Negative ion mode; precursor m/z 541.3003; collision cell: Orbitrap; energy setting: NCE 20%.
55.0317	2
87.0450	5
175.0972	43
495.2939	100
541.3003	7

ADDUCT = [M+HCOO]-
FORMULA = C27H44O8
FRAGMENTS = 495.2939 C27H43O8-; 175.0972 C8H15O4-; 87.0450 C4H7O2-
CLASS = Lipids and lipid-like molecules > Steroids and steroid derivatives > Bile acids, alcohols and derivatives
NP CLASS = Terpenoids; Steroids; Ecdysteroids
SMILES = C(C)(O)(C(O)CCC(C)(O)CO)C1CCC2(O)C3=CC(=O)C4CC(O)C(O)CC4(C)C3CCC12C
REPORTED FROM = Vitex glabrata, Chenopodium quinoa, Vitex pinnata, among others
